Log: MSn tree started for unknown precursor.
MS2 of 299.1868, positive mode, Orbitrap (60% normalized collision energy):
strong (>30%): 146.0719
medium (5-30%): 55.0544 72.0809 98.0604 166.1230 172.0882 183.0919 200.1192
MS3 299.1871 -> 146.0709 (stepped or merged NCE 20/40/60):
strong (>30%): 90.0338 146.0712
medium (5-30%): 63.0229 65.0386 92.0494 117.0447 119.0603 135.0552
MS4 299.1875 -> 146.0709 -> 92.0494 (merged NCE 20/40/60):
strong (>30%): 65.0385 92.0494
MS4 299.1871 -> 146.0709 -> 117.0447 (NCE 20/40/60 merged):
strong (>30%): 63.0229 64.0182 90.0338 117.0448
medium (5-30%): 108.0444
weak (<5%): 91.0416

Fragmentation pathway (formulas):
C17H23N4O+ -(C9H15NO)-> C8H8N3+ -(C2H2N2)-> C6H6N+
C17H23N4O+ -(C9H15NO)-> C8H8N3+ -(CH3N)-> C7H5N2+
{"adduct": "[M+H]+", "formula": "C17H22N4O", "smiles": "Cc1ccc(C#N)c(N2CCC(C(=O)N3CCCC3)CC2)n1"}
